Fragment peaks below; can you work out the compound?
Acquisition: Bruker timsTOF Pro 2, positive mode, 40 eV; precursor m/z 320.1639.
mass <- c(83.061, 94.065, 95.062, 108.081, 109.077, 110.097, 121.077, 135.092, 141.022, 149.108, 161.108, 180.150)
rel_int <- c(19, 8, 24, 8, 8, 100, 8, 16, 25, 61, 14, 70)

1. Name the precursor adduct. [M+H]+
2. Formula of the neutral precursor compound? C16H22ClN5
3. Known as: 5-chloro-N-{[(2R,3S)-1-methyl-2-(1-methyl-1H-imidazol-5-yl)piperidin-3-yl]methyl}pyridin-2-amine
4. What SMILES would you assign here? CN1CCCC(CNc2ccc(Cl)cn2)C1c1cncn1C
